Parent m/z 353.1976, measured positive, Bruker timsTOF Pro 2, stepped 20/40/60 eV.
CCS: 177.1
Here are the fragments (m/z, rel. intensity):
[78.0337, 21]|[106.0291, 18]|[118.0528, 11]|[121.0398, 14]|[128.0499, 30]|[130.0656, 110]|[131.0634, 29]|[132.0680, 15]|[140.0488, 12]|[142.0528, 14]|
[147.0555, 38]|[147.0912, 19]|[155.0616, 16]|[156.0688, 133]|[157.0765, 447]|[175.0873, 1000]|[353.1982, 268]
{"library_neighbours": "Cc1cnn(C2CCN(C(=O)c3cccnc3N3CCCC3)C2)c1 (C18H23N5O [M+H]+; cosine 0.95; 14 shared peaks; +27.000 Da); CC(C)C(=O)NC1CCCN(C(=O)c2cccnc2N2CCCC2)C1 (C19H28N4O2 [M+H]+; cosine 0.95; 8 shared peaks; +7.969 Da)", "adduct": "[M+H]+", "neutral_mass": "352.1899", "candidate_formulas": "C20H24N4O2 (+1.1 ppm), C17H25FN4O3 (-2.1 ppm), C16H32O6S (-4.6 ppm), C14H29ClN4O4 (+7.4 ppm), C16H20N10 (+8.8 ppm); 40 CHNOPSFCl formulas within 10 ppm", "formula": "C20H24N4O2", "fragments": "175.0873 C10H11N2O+; 157.0765 C10H9N2+; 156.0688 C10H8N2+; 147.0555 C8H7N2O+; 130.0656 C9H8N+", "smiles": "C1CCN(c2ncccc2C(=O)N2CCC(OCc3ccncc3)C2)C1"}
